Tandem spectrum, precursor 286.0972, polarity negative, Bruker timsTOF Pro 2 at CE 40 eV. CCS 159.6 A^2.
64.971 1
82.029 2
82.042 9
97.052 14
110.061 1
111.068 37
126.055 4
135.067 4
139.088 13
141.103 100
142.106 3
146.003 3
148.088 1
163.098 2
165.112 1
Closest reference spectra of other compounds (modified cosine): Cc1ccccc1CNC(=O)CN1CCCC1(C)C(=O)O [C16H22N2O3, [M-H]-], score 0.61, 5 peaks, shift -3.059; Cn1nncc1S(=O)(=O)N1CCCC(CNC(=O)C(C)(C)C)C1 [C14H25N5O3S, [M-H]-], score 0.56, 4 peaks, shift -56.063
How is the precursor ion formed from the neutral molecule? [M-H]-
Formula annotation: C10H17N5O3S
Any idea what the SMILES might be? CNC(=O)C1CCCCN1S(=O)(=O)c1cnnn1C
